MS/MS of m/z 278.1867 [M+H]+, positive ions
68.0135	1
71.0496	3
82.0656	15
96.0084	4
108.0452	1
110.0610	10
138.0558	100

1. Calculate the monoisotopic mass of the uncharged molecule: 277.1790
2. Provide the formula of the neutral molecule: C15H23N3O2
3. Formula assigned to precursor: C15H24N3O2+
4. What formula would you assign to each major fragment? 138.0558 C7H8NO2+; 110.0610 C6H8NO+; 82.0656 C5H8N+
5. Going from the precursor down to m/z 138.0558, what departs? C8H16N2
6. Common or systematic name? N-(2-cyanoethyl)-N-(2,2-dimethylpropyl)-5-(propan-2-yl)-1,3-oxazole-4-carboxamide
7. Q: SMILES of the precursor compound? O=C(c1ncoc1C(C)C)N(CCC#N)CC(C)(C)C
8. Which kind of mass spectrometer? Bruker timsTOF Pro 2
9. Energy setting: 40 eV
10. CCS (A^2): 164.1
